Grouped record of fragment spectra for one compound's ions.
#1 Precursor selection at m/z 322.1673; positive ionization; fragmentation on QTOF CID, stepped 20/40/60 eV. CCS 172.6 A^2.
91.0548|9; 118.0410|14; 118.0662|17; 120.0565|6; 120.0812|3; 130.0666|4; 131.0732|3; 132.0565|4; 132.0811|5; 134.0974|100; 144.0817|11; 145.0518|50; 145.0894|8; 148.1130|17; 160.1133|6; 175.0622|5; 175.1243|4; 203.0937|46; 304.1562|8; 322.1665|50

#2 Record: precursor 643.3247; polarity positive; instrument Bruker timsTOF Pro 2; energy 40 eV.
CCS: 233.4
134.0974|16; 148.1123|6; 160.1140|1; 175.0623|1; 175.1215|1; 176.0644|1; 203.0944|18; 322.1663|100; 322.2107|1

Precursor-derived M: 321.1600 from 322.1673 as [M+H]+, 321.1587 from 643.3247 as [2M+H]+.
- What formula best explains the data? C18H19N5O
- Which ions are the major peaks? from the [M+H]+ precursor, 203.0937 C10H11N4O+, 148.1130 C10H14N+, 145.0518 C7H5N4+, 134.0974 C9H12N+, 118.0662 C8H8N+
- What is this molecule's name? 4-{imidazo[1,2-a]pyrazine-8-carbonyl}-1,3-dimethyl-2,3,4,5-tetrahydro-1H-1,4-benzodiazepine
- Any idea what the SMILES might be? CC1CN(C)c2ccccc2CN1C(=O)c1nccn2ccnc12
